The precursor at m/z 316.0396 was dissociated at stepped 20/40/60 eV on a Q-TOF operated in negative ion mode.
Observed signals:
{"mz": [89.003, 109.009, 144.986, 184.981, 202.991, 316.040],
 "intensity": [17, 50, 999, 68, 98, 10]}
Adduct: [M-H]-
Neutral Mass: 317.0466
Precursor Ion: C13H12ClFNO5-
Fragments: 184.981 C8H3ClFO2-; 144.986 C6H3ClFO-; 109.009 C6H2FO-
Formula: C13H13ClFNO5
Rdbe: 7
Groups: carboxylic acid; amide; benzene ring; morpholine; aryl fluoride; aryl chloride
Smiles: O=C(O)C1COCCN1C(=O)COc1ccc(F)cc1Cl
